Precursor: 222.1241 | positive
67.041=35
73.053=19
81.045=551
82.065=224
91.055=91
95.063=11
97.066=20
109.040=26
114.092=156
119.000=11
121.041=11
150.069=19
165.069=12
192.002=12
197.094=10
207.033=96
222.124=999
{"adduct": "[M+H-CH3OH]+", "neutral_mass": "253.1426", "formula": "C12H19N3O3", "fragments": "114.092 C6H12NO+; 82.065 C5H8N+; 81.045 C4H5N2+; 67.041 C4H5N+", "groups": "amide, methoxy, pyrrolidine, pyrazole", "smiles": "COCC1CC(OC)CN1C(=O)Cc1ccn[nH]1", "instrument": "Bruker timsTOF Pro 2", "collision_energy": "20/40/60 eV combined", "ccs": "144.0"}
